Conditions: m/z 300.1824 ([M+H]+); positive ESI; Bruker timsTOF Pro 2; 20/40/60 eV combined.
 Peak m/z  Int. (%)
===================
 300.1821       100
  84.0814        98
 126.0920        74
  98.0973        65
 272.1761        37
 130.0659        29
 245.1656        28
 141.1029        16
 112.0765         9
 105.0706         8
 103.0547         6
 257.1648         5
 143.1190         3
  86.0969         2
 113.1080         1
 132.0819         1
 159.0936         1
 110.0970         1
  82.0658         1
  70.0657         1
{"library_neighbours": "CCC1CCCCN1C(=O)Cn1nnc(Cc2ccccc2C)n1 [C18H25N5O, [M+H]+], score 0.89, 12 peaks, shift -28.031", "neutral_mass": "299.1746", "candidate_formulas": "C16H21N5O (+1.7 ppm), C15H26ClN3O (-4.4 ppm), C11H21F4N5 (+6.1 ppm); 17 CHNOPSFCl formulas within 10 ppm", "formula": "C16H21N5O", "precursor_ion": "C16H22N5O+", "fragments": "126.0920 C7H12NO+; 98.0973 C6H12N+; 84.0814 C5H10N+", "name": "2-{5-[(2-methylphenyl)methyl]-2H-1,2,3,4-tetrazol-2-yl}-1-(piperidin-1-yl)ethan-1-one", "smiles": "Cc1ccccc1Cc1nnn(CC(=O)N2CCCCC2)n1"}
